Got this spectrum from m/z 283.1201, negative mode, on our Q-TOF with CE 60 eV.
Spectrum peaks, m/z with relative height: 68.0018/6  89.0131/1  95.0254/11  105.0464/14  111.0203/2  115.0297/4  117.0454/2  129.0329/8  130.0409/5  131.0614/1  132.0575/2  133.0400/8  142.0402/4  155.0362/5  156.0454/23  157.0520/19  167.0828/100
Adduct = [M-H]-
Formula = C15H16N4O2
Smiles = CC1(C)CCC(c2nc(-c3nccc4[nH]ccc34)no2)O1
